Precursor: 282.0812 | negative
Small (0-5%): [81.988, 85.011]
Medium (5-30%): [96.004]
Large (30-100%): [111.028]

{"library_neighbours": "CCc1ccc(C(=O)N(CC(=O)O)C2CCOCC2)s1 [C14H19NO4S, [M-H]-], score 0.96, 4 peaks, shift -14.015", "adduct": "[M-H]-", "candidate_formulas": "C13H17NO4S (+2.3 ppm), C10H16ClF2N3O2 (-5.1 ppm), C10H15F2NO6 (+6.1 ppm), C17H9N5 (+9.5 ppm); 25 CHNOPSFCl formulas within 10 ppm", "formula": "C13H17NO4S", "precursor_ion": "C13H16NO4S-", "fragments": "111.028 C6H7S-, 96.004 C5H4S-", "smiles": "CCc1ccc(C(=O)N2CCOCC2CC(=O)O)s1", "name": "2-[4-(5-ethylthiophene-2-carbonyl)morpholin-3-yl]acetic acid", "instrument": "Bruker timsTOF Pro 2", "collision_energy": "60 eV"}
